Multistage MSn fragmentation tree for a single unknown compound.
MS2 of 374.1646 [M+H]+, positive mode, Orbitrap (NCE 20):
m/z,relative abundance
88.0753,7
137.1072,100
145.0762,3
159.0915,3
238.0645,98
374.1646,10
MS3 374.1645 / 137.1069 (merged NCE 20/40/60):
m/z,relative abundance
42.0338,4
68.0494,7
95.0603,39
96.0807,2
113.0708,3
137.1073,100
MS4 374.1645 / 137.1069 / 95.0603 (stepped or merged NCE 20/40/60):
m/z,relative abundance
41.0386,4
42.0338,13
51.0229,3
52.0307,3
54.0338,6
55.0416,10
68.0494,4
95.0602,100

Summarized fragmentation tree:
C18H24N5O2S+, minus C10H11N3O2S gives C8H13N2+, minus C3H6 gives C5H7N2+
formula	C18H23N5O2S
smiles	Cn1nc2c(c1S(=O)(=O)NCCc1nn(C)c3ccccc13)CCCC2
